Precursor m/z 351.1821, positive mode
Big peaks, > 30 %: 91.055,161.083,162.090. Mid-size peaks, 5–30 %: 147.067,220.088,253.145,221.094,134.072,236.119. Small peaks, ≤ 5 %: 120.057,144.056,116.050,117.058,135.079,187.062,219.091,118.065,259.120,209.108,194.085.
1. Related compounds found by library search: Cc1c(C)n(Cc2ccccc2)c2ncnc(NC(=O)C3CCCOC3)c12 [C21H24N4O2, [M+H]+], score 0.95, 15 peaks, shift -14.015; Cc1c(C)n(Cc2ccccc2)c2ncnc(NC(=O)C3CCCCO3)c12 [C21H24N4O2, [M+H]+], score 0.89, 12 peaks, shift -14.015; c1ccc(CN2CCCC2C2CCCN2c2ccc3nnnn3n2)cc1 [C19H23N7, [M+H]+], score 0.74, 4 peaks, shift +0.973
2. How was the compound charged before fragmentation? [M+H]+
3. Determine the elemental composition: C20H22N4O2
4. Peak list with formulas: 220.088 C14H10N3+, 161.083 C8H9N4+, 91.055 C7H7+
5. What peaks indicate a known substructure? 91.055 = benzyl/tropylium
6. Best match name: N-{7-benzyl-5,6-dimethyl-7H-pyrrolo[2,3-d]pyrimidin-4-yl}oxolane-3-carboxamide
7. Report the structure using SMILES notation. Cc1c(C)n(Cc2ccccc2)c2ncnc(NC(=O)C3CCOC3)c12
8. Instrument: Bruker timsTOF Pro 2
9. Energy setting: 60 eV
10. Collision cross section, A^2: 185.0
